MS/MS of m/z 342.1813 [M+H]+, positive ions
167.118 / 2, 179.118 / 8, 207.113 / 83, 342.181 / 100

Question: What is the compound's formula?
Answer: C19H23N3O3
Question: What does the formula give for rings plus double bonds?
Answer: 10
Question: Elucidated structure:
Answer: CC(=O)c1cccc(NC(=O)Cn2c(C)nc(C(C)(C)C)cc2=O)c1
Question: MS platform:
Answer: Orbitrap ID-X
Question: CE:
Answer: NCE 20%
